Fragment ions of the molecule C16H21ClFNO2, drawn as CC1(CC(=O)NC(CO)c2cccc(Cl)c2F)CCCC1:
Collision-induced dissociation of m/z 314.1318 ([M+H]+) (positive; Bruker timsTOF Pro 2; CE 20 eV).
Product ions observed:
[mz 83.086 | rel_int 0.14 | assignment C6H11+; mz 97.102 | rel_int 0.25 | assignment C7H13+; mz 125.097 | rel_int 0.18 | assignment C8H13O+; mz 142.123 | rel_int 0.04 | assignment C8H16NO+; mz 172.033 | rel_int 0.16 | assignment C8H8ClFN+; mz 173.016 | rel_int 0.12 | assignment C8H7ClFO+; mz 190.044 | rel_int 1.00 | assignment C8H10ClFNO+; mz 296.123 | rel_int 0.05 | assignment C16H20ClFNO+; mz 297.106 | rel_int 0.24 | assignment C16H19ClFO2+; mz 314.133 | rel_int 0.20 | assignment C16H22ClFNO2+]
